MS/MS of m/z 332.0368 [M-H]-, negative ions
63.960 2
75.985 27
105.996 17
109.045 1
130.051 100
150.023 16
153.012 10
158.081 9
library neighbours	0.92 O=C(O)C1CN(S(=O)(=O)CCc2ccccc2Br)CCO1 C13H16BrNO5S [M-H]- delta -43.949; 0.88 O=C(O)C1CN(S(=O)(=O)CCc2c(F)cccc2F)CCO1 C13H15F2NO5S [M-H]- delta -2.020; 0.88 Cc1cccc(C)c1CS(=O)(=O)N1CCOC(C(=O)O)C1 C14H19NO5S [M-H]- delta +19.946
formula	C13H16ClNO5S
fragments	150.023 C4H8NO3S-; 130.051 C5H8NO3-; 105.996 C2H4NO2S-; 75.985 CH2NOS-
smiles	O=C(O)C1CN(S(=O)(=O)CCc2cccc(Cl)c2)CCO1
instrument	Bruker timsTOF Pro 2
collision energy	40 eV
ccs	180.7
